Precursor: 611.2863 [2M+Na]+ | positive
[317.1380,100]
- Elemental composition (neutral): C17H18N4O
- Formula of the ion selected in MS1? C34H36N8NaO2+
- Top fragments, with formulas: 317.1380 C17H18N4NaO+
- Which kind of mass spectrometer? Bruker timsTOF Pro 2
- Which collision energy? 40 eV
- Collision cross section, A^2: 232.4
